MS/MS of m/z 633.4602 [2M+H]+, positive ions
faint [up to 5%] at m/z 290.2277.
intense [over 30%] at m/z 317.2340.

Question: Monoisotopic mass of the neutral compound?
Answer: 316.2263
Question: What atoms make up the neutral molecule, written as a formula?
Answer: C18H28N4O
Question: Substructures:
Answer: amide, pyrrolidine
Question: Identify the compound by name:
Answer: 5-[2-(2-cyclopentylethyl)pyrrolidine-1-carbonyl]-4,5,6,7-tetrahydro-1H-1,2,3-benzotriazole
Question: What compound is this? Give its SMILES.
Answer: O=C(C1CCc2[nH]nnc2C1)N1CCCC1CCC1CCCC1
Question: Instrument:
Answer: Bruker timsTOF Pro 2
Question: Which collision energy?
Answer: 20 eV
Question: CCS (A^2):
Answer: 264.1
